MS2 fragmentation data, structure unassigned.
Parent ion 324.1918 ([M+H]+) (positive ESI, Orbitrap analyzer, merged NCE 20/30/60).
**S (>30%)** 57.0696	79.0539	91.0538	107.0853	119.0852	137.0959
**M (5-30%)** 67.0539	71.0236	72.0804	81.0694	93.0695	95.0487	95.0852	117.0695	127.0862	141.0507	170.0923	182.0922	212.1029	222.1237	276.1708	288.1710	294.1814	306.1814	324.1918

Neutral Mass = 323.1845
Precursor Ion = C16H26N3O4+
Fragments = 137.0959 C9H13O+, 127.0862 C6H11N2O+, 119.0852 C9H11+, 107.0853 C8H11+, 91.0538 C7H7+, 79.0539 C6H7+, 71.0236 C2H3N2O+, 57.0696 C4H9+
Formula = C16H25N3O4
Smiles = CC(C)(C)c1nnc(C(=O)NCC2CCC3(CCOCC3)O2)o1
